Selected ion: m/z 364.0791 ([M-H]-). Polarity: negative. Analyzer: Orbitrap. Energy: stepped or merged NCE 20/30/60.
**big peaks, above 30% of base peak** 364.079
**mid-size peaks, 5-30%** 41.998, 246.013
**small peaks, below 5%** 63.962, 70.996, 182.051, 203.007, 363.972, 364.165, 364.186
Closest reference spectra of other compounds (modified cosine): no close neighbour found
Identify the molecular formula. C16H19N3O3S2
Annotated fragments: 41.998 CNO-
Substructure-indicative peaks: 41.998 = cyanate
Connectivity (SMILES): CCCc1nc(C)c(C(=O)NS(=O)(=O)N2CCc3ccccc32)s1
